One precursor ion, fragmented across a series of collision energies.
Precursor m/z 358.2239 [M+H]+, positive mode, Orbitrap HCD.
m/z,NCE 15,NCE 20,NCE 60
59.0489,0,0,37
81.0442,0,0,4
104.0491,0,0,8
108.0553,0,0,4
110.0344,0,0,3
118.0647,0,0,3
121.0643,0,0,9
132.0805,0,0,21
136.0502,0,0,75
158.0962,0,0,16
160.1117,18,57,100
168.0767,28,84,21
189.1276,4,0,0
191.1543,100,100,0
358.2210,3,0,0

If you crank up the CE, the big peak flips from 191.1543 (C12H19N2+) to 160.1117 (C11H14N+).
{"fragments": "191.1543 C12H19N2+, 168.0767 C7H10N3O2+, 160.1117 C11H14N+, 158.0962 C11H12N+, 136.0502 C6H6N3O+, 132.0805 C9H10N+, 59.0489 C3H7O+", "formula": "C19H27N5O2", "smiles": "COCCn1ccc(NC(=O)N(C)C2CCCN(c3ccccc3)C2)n1", "name": "3-[1-(2-methoxyethyl)-1H-pyrazol-3-yl]-1-methyl-1-(1-phenylpiperidin-3-yl)urea"}
